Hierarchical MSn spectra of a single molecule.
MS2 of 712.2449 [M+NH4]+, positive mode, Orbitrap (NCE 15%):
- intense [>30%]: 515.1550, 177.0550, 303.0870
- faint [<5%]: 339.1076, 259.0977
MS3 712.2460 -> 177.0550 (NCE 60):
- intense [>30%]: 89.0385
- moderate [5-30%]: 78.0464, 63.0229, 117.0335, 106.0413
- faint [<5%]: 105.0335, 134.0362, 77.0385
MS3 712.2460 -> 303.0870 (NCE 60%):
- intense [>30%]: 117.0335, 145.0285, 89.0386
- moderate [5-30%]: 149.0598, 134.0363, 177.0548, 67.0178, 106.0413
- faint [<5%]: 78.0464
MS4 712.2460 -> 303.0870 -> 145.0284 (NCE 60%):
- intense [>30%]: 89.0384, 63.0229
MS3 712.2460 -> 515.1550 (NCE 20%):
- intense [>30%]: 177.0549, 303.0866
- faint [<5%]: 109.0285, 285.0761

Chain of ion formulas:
C32H42NO17+ -(C22H33NO14)-> C10H9O3+
C32H42NO17+ -(C16H27NO11)-> C16H15O6+ -(C7H10O4)-> C9H5O2+
C32H42NO17+ -(C6H15NO6)-> C26H27O11+
Formula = C32H38O17
Smiles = C(OC(=O)C=Cc1ccc(O)c(OC)c1)C1OC(CO)(OC2OC(CO)C(O)C(O)C2O)C(OC(=O)C=Cc2ccc(O)c(OC)c2)C1O
Name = helonioside A
Main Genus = Smilax
